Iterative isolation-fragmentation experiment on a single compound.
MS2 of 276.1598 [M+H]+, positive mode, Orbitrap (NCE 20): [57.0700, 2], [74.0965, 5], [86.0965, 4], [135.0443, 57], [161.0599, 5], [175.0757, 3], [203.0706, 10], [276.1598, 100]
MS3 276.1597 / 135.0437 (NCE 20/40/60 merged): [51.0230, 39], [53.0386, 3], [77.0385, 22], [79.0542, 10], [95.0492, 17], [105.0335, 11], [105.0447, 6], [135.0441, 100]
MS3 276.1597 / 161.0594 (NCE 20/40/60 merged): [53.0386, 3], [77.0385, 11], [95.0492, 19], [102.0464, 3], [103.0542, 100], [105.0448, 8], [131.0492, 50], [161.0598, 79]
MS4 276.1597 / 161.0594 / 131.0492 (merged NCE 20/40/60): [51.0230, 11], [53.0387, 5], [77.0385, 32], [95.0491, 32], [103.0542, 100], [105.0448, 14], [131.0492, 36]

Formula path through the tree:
C16H22NO3+, minus C8H15NO gives C8H7O2+
C16H22NO3+, minus C6H13NO gives C10H9O2+, minus CH2O gives C9H7O+
Give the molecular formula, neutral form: C16H21NO3
Ontology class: Organoheterocyclic compounds > Benzodioxoles
Compound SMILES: CC(C)CNC(=O)CCC=Cc1ccc2c(c1)OCO2
